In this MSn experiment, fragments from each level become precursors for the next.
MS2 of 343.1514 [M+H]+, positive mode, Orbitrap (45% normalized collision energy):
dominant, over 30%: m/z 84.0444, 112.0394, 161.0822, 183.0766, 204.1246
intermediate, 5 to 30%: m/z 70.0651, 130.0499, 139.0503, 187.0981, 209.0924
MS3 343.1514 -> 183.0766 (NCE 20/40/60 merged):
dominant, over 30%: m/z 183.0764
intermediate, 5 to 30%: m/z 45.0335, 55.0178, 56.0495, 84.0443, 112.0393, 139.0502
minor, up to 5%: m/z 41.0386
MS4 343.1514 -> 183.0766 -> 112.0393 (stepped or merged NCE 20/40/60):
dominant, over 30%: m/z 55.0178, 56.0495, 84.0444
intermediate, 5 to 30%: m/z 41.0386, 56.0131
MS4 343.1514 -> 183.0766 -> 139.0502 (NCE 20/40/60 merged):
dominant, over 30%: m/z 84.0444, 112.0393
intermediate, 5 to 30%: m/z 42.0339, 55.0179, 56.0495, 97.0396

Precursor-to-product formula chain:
C16H19N6O3+ -(C8H8N4)-> C8H11N2O3+ -(C3H5NO)-> C5H6NO2+
C16H19N6O3+ -(C8H8N4)-> C8H11N2O3+ -(C2H4O)-> C6H7N2O2+
formula	C16H18N6O3
smiles	O=C(CN1C(=O)CCC1=O)N1CCN(c2ncnc3[nH]ccc23)CC1
